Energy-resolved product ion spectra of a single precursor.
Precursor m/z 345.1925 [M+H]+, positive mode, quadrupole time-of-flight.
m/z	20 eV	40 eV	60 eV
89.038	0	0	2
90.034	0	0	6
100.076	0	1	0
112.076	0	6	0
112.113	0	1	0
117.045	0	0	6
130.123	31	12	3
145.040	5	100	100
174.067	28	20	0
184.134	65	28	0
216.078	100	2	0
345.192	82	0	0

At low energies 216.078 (C11H10N3O2+) dominates the spectrum; 145.040 (C8H5N2O+) does so at high energies.
1. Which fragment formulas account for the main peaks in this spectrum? 216.078 C11H10N3O2+, 184.134 C10H18NO2+, 174.067 C9H8N3O+, 145.040 C8H5N2O+, 130.123 C7H16NO+
2. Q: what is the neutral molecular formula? C18H24N4O3
3. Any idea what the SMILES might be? C1(CN(CC)C(=O)CCNC(=O)c2[nH]nc3ccccc23)CCOC1
4. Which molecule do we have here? N-ethyl-3-[(2H-indazol-3-yl)formamido]-N-[(oxolan-3-yl)methyl]propanamide
